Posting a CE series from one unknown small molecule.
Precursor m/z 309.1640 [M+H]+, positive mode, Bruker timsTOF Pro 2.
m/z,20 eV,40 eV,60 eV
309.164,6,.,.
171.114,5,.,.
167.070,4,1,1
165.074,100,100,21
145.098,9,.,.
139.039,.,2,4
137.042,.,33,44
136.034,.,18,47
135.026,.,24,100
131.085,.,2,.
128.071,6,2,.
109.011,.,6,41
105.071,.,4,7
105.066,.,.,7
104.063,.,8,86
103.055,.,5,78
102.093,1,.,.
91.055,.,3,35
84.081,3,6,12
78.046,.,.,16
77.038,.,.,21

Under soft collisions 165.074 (C10H13S+) leads; under hard collisions 135.026 (C8H7S+) leads.
FRAGMENTS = 165.074 C10H13S+, 137.042 C8H9S+, 136.034 C8H8S+, 135.026 C8H7S+, 109.011 C6H5S+, 104.063 C8H8+, 103.055 C8H7+, 91.055 C7H7+
FORMULA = C16H24N2O2S
SMILES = CCSc1ccc(C(C)NC(=O)N2CCCC(O)C2)cc1
